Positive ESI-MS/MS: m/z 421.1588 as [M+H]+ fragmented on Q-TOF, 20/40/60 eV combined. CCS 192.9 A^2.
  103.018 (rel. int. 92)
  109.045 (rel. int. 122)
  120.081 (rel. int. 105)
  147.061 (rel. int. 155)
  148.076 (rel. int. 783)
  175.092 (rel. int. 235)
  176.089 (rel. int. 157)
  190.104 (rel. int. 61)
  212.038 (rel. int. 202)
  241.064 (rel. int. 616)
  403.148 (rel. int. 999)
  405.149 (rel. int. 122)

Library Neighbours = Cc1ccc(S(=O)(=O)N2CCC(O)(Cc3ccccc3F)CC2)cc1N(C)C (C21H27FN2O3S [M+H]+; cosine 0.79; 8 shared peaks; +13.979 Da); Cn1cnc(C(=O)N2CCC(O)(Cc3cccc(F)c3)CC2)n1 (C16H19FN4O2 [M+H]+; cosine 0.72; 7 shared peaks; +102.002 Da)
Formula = C21H25FN2O4S
Rdbe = 10
Name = 3-({4-[(3-fluorophenyl)methyl]-4-hydroxypiperidin-1-yl}sulfonyl)-N,N-dimethylbenzamide
Smiles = C1CC(O)(Cc2cccc(F)c2)CCN1S(=O)(=O)c1cccc(C(=O)N(C)C)c1
